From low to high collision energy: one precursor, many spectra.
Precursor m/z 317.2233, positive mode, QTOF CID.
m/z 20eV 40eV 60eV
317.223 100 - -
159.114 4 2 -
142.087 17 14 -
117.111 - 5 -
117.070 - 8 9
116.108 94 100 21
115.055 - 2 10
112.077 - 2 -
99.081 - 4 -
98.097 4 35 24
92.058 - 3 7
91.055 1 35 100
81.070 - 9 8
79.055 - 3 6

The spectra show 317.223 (C19H29N2O2+) as the strongest signal at low energy, with 91.055 (C7H7+) taking its place at high energy.
{"adduct": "[M+H]+", "fragments": "142.087 C7H12NO2+; 116.108 C6H14NO+; 115.055 C9H7+; 98.097 C6H12N+; 91.055 C7H7+", "formula": "C19H28N2O2", "smiles": "O=C(NCC1(Cc2ccccc2)CCC1)N1CCC(CO)CC1"}
